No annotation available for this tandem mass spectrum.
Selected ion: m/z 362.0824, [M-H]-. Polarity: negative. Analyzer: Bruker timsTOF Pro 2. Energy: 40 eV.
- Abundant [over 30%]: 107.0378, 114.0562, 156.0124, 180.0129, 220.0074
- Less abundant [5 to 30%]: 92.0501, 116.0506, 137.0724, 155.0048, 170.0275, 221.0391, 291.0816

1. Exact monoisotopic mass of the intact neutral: 363.0889
2. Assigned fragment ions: 291.0816 C14H15N2O3S-; 221.0391 C10H9N2O2S-; 220.0074 C10H6NO3S-; 114.0562 C5H8NO2-; 107.0378 C6H5NO-; 92.0501 C6H6N-
3. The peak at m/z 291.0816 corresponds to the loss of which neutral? C2HNO2
4. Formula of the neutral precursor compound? C16H17N3O5S
5. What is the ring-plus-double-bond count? 10
6. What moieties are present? carboxylic acid, amide, benzene ring, pyrrolidine, pyrazole
7. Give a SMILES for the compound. CS(=O)(=O)c1ccccc1-n1cc(C(=O)N2CCCC2C(=O)O)cn1
8. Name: (2R)-1-[1-(2-methanesulfonylphenyl)-1H-pyrazole-4-carbonyl]pyrrolidine-2-carboxylic acid
